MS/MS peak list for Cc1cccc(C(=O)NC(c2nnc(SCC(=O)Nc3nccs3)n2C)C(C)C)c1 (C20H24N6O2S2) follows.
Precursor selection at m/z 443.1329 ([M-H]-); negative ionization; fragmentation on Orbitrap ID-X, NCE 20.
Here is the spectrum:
99.0016:9 303.1275:18 343.1230:9 369.1501:11 443.1327:100
